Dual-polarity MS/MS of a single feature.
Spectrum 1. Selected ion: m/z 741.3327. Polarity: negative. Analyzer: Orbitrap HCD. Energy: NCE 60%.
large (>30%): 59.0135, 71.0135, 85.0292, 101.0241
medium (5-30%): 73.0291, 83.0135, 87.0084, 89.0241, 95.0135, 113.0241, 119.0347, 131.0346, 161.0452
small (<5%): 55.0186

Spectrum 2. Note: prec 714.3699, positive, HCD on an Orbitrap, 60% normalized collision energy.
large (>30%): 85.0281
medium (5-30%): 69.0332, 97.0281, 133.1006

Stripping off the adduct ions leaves 696.3345 from 741.3327 as [M+HCOO]-, 696.3361 from 714.3699 as [M+NH4]+.
Q: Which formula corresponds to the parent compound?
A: C35H52O14
Q: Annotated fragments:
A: from the [M+HCOO]- precursor, 101.0241 C4H5O3-; 89.0241 C3H5O3-; 85.0292 C4H5O2-; 71.0135 C3H3O2-; 59.0135 C2H3O2-
Q: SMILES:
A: CC12CCC(OC3OC(CO)C(O)C(OC4OC(CO)C(O)C(O)C4O)C3O)CC1=CCC1C2CCC2(C)C(=C3COC(=O)C3)CCC12O
